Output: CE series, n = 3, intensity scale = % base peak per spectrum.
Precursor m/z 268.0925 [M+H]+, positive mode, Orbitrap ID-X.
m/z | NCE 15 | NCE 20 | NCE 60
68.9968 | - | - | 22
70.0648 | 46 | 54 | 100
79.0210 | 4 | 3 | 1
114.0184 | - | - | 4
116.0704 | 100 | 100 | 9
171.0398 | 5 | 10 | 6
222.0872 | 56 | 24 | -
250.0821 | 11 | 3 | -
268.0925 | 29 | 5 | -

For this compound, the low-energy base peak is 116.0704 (C5H10NO2+) and the high-energy base peak is 70.0648 (C4H8N+).
Question: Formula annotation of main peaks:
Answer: 250.0821 C11H12N3O4+, 222.0872 C10H12N3O3+, 116.0704 C5H10NO2+, 70.0648 C4H8N+, 68.9968 C3HO2+
Question: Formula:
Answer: C11H13N3O5
Question: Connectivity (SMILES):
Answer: Cn1c(=O)[nH]cc(C(=O)N2CCCC2C(=O)O)c1=O
